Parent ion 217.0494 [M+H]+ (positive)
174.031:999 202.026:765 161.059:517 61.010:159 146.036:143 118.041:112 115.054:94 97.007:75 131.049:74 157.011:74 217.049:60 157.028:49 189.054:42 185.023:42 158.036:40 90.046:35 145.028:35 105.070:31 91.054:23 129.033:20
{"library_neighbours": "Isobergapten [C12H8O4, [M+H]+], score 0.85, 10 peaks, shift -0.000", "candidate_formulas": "C10H10F2OS (+0.4 ppm), C12H8O4 (-0.6 ppm), C7H11F3O2S (-4.9 ppm); 6 CHNOPSFCl formulas within 5 ppm", "formula": "C12H8O4", "name": "methoxsalen", "smiles": "COc1c2occc2cc2ccc(=O)oc12", "reported_from": "Ruta graveolens, Pastinaca sativa, Apium graveolens and 70 more", "instrument": "Orbitrap ID-X", "collision_energy": "NCE 45"}
